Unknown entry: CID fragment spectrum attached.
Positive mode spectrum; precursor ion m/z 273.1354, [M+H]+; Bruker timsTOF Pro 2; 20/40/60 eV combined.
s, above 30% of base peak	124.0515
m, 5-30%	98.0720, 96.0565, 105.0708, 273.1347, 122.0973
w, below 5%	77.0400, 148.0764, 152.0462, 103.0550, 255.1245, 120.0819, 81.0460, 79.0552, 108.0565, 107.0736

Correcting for [M+H]+, the parent compound comes out at 273.1354 - 1.0073 = 272.1281 Da.
My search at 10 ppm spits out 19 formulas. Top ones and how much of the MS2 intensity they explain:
C11H17FN4O3 -1.3 ppm, 100%
C14H16N4O2 +2.9 ppm, 100%
C9H17ClN8 +6.1 ppm, 98%
C11H20N4O2S -9.5 ppm, 98%
Fragment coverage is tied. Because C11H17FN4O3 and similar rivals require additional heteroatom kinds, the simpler C14H16N4O2 is chosen (+2.9 ppm; RDBE 9).
Explaining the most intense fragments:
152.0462 C6H6N3O2+, loss of C8H11N
148.0764 C9H10NO+, loss of C5H7N3O
124.0515 C5H6N3O+, loss of C9H11NO
122.0973 C8H12N+, loss of C6H5N3O2
105.0708 C8H9+, loss of C6H8N4O2
98.0720 C4H8N3+, loss of C10H9NO2
96.0565 C4H6N3+, loss of C10H11NO2
77.0400 C6H5+, loss of C8H12N4O2; phenyl
Solution: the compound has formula C14H16N4O2 and SMILES Cc1cc(C)cc(NC(=O)C(=O)Nc2ccn(C)n2)c1.
